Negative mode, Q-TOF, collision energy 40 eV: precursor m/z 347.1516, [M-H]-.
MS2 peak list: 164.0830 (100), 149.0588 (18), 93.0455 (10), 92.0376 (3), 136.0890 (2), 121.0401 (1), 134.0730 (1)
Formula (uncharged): C20H20N4O2. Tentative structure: C(=O)(c1cc(NC(=O)NCc2ccc3ccccc3c2)ccn1)N(C)C.
